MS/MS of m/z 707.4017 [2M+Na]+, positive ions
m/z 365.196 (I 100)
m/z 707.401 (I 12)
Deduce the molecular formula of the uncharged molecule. C19H26N4O2
What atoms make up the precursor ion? C38H52N8NaO4+
Instrument: Bruker timsTOF Pro 2
Which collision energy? 20 eV
CCS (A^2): 259.4
